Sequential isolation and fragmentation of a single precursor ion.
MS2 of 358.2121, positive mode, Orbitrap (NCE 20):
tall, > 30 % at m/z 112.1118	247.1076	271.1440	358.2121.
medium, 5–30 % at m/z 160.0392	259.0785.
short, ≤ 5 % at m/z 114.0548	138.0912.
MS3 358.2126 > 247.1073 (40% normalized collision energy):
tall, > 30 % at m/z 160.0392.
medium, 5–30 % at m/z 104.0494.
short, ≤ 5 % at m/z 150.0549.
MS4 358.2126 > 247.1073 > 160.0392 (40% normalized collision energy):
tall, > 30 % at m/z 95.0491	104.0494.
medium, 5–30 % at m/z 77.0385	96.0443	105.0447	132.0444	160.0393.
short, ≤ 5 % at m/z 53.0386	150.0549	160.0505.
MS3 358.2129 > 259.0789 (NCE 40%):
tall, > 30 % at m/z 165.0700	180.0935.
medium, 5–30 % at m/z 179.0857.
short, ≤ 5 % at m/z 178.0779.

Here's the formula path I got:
C20H28N3O3+ -(C7H13N)-> C13H15N2O3+ -(C4H9NO)-> C9H6NO2+
1. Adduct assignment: [M+H]+
2. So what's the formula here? C20H27N3O3
3. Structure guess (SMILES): Cc1cc(C(=O)N2CCOCC2)ccc1NC(=O)N1CCC(C2CC2)C1
